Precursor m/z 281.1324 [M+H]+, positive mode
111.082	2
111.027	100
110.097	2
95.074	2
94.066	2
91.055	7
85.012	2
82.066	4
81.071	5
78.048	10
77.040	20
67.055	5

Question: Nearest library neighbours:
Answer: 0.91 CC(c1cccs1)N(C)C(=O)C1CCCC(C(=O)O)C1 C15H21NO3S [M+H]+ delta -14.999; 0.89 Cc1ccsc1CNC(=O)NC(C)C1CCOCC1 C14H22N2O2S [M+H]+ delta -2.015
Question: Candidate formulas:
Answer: C14H20N2O2S (+2.1 ppm), C12H22FO4P (+4.1 ppm), C15H21O3P (+8.2 ppm); 23 CHNOPSFCl formulas within 10 ppm
Question: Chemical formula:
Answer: C14H20N2O2S
Question: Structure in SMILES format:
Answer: Cc1csc(CNC(=O)NC2CC23CCOCC3)c1
Question: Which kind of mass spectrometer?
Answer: Bruker timsTOF Pro 2
Question: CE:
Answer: 60 eV
Question: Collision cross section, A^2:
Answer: 162.2
